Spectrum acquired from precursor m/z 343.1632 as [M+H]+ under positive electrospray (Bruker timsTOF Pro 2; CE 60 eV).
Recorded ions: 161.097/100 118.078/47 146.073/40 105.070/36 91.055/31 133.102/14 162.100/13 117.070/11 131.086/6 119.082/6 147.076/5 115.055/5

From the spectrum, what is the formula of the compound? C17H21F3N2O2. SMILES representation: CC(C)(C)c1ccc(C(=O)NCC(=O)N2CC(C(F)(F)F)C2)cc1.
